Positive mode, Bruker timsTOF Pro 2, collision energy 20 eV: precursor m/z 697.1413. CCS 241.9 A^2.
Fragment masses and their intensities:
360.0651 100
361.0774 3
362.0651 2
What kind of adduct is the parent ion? [2M+Na]+. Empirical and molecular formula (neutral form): C16H17Cl2N3O.
